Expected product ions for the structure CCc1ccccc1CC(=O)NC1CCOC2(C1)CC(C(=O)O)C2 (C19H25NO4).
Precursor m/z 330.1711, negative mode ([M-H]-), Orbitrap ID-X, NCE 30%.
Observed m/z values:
**over 30%** 41.998 [CNO-],184.098 [C9H14NO3-],210.077 [C10H12NO4-],330.171 [C19H24NO4-]
**5 to 30%** 110.098 [C7H12N-],119.087 [C9H11-],136.077 [C8H10NO-],145.066 [C10H9O-],167.072 [C9H11O3-],256.171 [C17H22NO-]
**up to 5%** 93.071 [C7H9-],107.050 [C7H7O-],122.061 [C7H8NO-],133.066 [C9H9O-],162.093 [C10H12NO-],188.109 [C12H14NO-]
